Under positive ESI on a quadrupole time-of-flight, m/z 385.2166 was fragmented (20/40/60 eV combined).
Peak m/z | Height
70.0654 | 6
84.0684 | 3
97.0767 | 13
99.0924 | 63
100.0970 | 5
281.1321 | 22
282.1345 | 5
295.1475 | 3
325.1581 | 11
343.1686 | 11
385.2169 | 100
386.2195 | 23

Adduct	[M+H]+
Candidate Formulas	C19H38ClFS2 (+1.5 ppm), C15H31F2N4O3P (-2.2 ppm), C19H32N2O4S (+2.7 ppm), C23H24N6 (+8.0 ppm), C22H26F2N4 (-8.4 ppm); 62 CHNOPSFCl formulas within 10 ppm
Formula	C19H32N2O4S
Fragments	343.1686 C16H27N2O4S+, 325.1581 C16H25N2O3S+, 281.1321 C14H21N2O2S+, 99.0924 C5H11N2+, 97.0767 C5H9N2+
Neutral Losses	C3H6 (propene) to 343.1686
Rdbe	5
Groups	alcohol, tertiary amine, sulfonamide, benzene ring, piperazine
Smiles	CCCc1ccc(S(=O)(=O)N2CCN(CC(O)COC(C)C)CC2)cc1
